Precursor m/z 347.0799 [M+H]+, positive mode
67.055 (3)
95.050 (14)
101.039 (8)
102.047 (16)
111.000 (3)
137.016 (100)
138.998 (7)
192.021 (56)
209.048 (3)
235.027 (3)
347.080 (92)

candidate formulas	C17H15ClN2O4 (+1.7 ppm), C7H14Cl2F2N10 (-6.3 ppm), C17H18Cl2F2O (+6.8 ppm), C13H11FN8OS (-9.9 ppm); 113 CHNOPSFCl formulas within 10 ppm
formula	C17H15ClN2O4
rdbe	11
smiles	O=C1OC2(CCCC2)C(=O)N1Cc1ncc(-c2cccc(Cl)c2)o1
instrument	Bruker timsTOF Pro 2
collision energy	stepped 20/40/60 eV
ccs	186.4
